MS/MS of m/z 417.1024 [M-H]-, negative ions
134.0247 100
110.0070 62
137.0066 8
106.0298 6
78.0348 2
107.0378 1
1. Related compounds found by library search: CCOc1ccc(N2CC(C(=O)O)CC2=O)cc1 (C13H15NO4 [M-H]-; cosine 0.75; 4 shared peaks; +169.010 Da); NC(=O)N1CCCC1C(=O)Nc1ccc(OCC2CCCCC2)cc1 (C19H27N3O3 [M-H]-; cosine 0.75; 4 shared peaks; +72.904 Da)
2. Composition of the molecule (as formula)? C22H18N4O3S
3. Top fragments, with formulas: 137.0066 C7H5OS-; 134.0247 C7H4NO2-; 110.0070 C5H4NS-; 106.0298 C6H4NO-
4. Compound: N-{4-[(5-PHENYL-1,3,4-OXADIAZOL-2-YL)METHOXY]PHENYL}-2-(PYRIDIN-4-YLSULFANYL)ACETAMIDE
5. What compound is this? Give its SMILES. O=C(CSc1ccncc1)Nc1ccc(OCc2nnc(-c3ccccc3)o2)cc1
6. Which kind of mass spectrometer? Orbitrap ID-X
7. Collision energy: 60% (normalized)
